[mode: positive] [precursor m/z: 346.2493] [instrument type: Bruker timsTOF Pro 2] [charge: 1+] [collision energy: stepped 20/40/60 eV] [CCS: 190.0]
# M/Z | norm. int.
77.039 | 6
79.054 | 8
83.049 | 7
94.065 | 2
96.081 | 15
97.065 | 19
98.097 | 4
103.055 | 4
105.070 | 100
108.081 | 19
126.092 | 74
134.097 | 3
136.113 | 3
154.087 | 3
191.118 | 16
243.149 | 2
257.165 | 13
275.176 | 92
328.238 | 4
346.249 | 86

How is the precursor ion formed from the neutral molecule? [M+H]+
Determine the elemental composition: C20H31N3O2
In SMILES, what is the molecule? c1(CNC(=O)CN2CCC(CO)(NCC3CC3)CC2)cccc(C)c1
